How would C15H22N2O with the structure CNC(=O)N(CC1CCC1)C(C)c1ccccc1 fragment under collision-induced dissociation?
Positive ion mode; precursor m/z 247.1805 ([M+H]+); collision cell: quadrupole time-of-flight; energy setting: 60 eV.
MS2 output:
ms2 <- data.frame(mzs = c(77.040, 79.056, 102.048, 103.055, 105.071),
  intensities = c(1.00, 0.49, 0.02, 0.58, 1.00),
  label = c("C6H5+", "C6H7+", "C8H6+", "C8H7+", "C8H9+"))
